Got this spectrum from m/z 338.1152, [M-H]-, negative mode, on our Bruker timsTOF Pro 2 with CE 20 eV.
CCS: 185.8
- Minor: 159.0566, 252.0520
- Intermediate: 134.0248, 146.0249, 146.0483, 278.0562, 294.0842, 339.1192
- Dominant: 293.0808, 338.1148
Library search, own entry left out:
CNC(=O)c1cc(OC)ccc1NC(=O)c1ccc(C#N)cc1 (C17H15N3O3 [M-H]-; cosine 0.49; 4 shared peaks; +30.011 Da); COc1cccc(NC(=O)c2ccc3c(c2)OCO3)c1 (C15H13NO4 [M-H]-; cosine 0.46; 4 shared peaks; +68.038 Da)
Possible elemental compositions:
C18H17N3O4 (+1.7 ppm), C19H13N7 (-2.3 ppm), C14H24F2NO2PS (-2.6 ppm), C14H23ClFNO5 (-7.1 ppm); 60 CHNOPSFCl formulas within 10 ppm
Determine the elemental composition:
C18H17N3O4
What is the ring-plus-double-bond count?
12
Putative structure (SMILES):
Cc1noc(-c2ccccc2C(=O)Nc2ccc(OCCO)cc2)n1
